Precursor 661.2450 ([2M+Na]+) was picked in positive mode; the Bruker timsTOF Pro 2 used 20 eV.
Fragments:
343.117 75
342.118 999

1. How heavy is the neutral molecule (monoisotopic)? 319.1281
2. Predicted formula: C14H17N5O4
